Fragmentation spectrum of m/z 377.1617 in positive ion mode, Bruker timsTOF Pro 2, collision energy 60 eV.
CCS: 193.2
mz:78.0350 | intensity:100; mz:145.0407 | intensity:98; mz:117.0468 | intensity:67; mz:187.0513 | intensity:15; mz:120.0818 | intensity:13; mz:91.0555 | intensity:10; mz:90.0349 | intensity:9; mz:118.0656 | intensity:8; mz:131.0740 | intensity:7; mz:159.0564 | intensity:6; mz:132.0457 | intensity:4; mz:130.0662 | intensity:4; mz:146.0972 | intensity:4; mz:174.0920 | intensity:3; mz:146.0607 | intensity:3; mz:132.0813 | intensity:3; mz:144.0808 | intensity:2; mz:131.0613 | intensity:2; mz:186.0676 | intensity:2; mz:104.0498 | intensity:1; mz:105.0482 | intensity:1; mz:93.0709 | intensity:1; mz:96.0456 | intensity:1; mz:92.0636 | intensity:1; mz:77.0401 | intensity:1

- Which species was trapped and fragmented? [M+H]+
- Give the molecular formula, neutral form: C21H20N4O3
- Can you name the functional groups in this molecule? amide; lactam; benzene ring; pyridine
- Structure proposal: Cc1ccc(N2CCC(NC(=O)c3c(-c4ccccn4)noc3C)C2=O)cc1
